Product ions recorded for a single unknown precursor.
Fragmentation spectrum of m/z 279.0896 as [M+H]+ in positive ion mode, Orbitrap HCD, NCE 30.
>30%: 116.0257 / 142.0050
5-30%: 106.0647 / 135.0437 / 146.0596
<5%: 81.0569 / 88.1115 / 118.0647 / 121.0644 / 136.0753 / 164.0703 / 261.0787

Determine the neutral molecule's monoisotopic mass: 278.0822. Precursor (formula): C14H16ClN2O2+. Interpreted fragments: 146.0596 C9H8NO+; 142.0050 C6H5ClNO+; 116.0257 C5H7ClN+. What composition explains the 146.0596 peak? C9H8NO+. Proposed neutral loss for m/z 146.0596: C5H8ClNO. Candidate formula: C14H15ClN2O2. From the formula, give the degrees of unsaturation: 8. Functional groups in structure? amide, alcohol, benzene ring, aryl chloride. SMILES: Cn1cc(Cl)cc1C(=O)Nc1ccc(CCO)cc1. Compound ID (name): 4-chloro-N-[4-(2-hydroxyethyl)phenyl]-1-methyl-1H-pyrrole-2-carboxamide.
